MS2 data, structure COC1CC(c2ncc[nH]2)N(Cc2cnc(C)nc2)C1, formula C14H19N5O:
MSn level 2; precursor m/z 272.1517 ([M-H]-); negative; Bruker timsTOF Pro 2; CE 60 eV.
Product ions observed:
strong (>30%): 93.046 [C5H5N2-]
medium (5-30%): 104.038 [C6H4N2-] 105.045 [C6H5N2-] 107.061 [C6H7N2-] 117.045 [C7H5N2-] 119.062 [C7H7N2-] 132.057 [C7H6N3-] 134.073 [C7H8N3-] 144.059
weak (<5%): 67.030 [C3H3N2-] 91.030 [C5H3N2-] 158.071 [C9H8N3-]
Collision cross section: 167.3
